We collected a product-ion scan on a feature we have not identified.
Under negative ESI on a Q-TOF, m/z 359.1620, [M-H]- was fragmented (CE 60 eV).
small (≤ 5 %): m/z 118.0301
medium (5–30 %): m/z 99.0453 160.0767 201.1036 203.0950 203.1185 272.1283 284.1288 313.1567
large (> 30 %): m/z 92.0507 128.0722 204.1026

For [M-H]- the neutral molecule weighs 359.1620 + 1.0073 = 360.1693.
Entry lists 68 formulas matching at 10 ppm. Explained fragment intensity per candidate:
C12H24N8O3S +0.2 ppm, 98%
C19H24N2O5 +2.1 ppm, 100%
C17H21FN6O2 -4.8 ppm, 100%
C13H25N6O4P +5.0 ppm, 100%
Tie-break: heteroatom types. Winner C19H24N2O5 (+2.1 ppm, RDBE 9); runner-up C17H21FN6O2 needs more element kinds.
Interpreting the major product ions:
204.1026 C12H14NO2-, loss of C7H9NO3
203.1185 C12H15N2O-, loss of C7H8O4
201.1036 C12H13N2O-, loss of C7H10O4
128.0722 C6H10NO2-, loss of C13H13NO3
92.0507 C6H6N-, loss of C13H17NO5
Give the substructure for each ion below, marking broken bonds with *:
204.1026 *c1ccc(NC(=O)C2CCCOC2)cc1
203.1185 *Nc1ccc(C(=O)N2CCC(*)CC2)cc1
201.1036 *Nc1ccc(C(=O)N2CCC(*)CC2)cc1
92.0507 *Nc1ccc(*)cc1
The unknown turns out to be 1-[4-(oxane-3-amido)benzoyl]piperidine-4-carboxylic acid; its formula is C19H24N2O5 and its SMILES is C1(C(=O)Nc2ccc(C(=O)N3CCC(C(=O)O)CC3)cc2)CCCOC1.
